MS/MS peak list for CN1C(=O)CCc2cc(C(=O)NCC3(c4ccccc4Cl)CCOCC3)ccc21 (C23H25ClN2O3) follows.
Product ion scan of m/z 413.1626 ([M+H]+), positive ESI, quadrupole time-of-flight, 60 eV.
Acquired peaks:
- HIGH [30-100%]: 188.0711 [C11H10NO2+]
- MID [5-30%]: 115.0547 [C9H7+] 117.0578 [C8H7N+] 118.0651 [C8H8N+] 132.0812 [C9H10N+] 142.0655 [C10H8N+] 160.0761 [C10H10NO+]
- LOW [0-5%]: 91.0543 [C7H7+] 131.0729 [C9H9N+]
